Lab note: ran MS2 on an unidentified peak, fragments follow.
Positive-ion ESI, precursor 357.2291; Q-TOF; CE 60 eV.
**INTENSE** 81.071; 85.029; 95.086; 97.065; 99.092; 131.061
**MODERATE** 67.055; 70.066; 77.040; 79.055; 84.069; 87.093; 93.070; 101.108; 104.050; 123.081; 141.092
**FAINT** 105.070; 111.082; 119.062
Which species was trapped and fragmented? [M+H]+. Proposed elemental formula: C20H28N4O2. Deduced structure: C(CC1CCCCO1)C(=O)N1CCN(Cc2nc3ccccc3[nH]2)CC1.
